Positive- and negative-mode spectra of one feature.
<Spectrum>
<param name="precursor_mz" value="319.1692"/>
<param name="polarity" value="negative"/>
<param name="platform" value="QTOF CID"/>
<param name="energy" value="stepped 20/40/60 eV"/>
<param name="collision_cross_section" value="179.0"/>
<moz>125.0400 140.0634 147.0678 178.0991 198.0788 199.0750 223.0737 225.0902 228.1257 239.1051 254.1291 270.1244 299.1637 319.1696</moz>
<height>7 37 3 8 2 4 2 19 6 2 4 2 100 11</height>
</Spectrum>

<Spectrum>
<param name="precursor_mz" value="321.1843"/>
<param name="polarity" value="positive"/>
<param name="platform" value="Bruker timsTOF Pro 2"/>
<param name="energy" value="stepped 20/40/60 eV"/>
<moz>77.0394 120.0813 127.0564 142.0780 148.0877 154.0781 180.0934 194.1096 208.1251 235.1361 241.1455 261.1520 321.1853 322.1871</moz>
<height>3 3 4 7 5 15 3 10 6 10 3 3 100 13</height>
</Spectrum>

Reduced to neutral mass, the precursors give 320.1765 from 319.1692 as [M-H]-; 320.1770 from 321.1843 as [M+H]+.
Formula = C15H21FN6O
Fragments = from the [M+H]+ precursor, 208.1251 C11H15FN3+; 194.1096 C10H13FN3+; 154.0781 C7H9FN3+; 142.0780 C6H9FN3+
Smiles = CCc1ncnc(N2CCCCC2c2nc(COC)n[nH]2)c1F
